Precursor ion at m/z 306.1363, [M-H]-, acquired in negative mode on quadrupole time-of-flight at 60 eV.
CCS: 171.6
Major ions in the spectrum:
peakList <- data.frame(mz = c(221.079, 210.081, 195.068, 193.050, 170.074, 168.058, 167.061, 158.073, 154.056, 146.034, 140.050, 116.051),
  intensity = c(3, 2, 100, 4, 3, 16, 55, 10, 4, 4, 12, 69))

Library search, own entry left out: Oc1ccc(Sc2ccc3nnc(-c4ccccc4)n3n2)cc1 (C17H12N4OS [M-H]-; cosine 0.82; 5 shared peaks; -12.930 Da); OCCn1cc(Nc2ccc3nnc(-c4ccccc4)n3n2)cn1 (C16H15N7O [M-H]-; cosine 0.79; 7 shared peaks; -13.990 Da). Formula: C17H17N5O. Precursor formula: C17H16N5O-. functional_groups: benzene ring. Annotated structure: c1ccc(-c2nnc3ccc(NC4CC5CCC4O5)nn23)cc1.
